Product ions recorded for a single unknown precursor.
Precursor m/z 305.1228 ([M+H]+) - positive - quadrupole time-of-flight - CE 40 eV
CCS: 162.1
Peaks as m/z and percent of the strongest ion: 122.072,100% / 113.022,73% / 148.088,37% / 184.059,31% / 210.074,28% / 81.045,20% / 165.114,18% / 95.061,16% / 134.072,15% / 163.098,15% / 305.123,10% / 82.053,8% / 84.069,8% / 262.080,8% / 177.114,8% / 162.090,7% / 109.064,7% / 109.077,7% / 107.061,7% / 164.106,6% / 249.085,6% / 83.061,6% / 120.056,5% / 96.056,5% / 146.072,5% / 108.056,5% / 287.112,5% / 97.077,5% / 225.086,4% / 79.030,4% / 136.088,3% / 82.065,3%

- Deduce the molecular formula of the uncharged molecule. C12H15F3N4O2
- Can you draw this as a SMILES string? O=C(COCC(F)(F)F)N1CCN(c2cnccn2)CC1
